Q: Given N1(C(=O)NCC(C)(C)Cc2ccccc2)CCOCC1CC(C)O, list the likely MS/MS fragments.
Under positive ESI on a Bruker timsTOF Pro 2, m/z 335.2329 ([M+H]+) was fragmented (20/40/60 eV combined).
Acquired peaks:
146.1182=100 = C7H16NO2+ / 86.0602=69 = C4H8NO+ / 335.2330=21 = C19H31N2O3+ / 128.1074=12 = C7H14NO+ / 104.0708=7 / 317.2214=6 = C19H29N2O2+ / 91.0547=5 = C7H7+ / 98.0969=3 = C6H12N+
CCS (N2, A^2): 177.2
